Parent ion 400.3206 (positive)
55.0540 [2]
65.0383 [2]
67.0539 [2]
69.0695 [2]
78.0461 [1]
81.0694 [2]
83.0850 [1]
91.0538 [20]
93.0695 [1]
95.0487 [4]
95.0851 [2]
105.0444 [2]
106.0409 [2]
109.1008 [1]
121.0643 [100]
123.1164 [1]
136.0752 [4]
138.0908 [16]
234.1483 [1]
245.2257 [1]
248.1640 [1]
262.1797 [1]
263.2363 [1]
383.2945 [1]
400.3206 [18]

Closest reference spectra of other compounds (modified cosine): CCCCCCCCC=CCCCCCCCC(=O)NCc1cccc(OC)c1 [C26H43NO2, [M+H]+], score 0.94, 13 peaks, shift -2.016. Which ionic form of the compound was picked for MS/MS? [M+H]+. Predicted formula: C26H41NO2. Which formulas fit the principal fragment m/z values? 138.0908 C8H12NO+; 121.0643 C8H9O+; 91.0538 C7H7+. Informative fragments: 91.0538 = benzyl/tropylium. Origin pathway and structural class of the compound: Fatty acids > Fatty amides. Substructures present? amide, methoxy, benzene ring, long alkyl chain. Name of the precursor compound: (9Z,12Z)-N-(3-Methoxybenzyl)Octadeca-9,12-Dienamide. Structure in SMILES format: CCCCCC=CCC=CCCCCCCCC(=O)NCc1cccc(OC)c1. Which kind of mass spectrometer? Orbitrap ID-X. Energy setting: NCE 20/30/60 merged.
